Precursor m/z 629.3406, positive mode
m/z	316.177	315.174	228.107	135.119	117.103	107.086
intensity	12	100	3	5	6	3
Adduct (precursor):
[2M+H]+
Formula:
C15H26N2O3S
Candidate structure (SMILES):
CCCNC(=O)CN1C2CC3CCC2(CS1(=O)=O)C3(C)C
Instrument:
Bruker timsTOF Pro 2
Energy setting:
40 eV
Collision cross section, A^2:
249.8
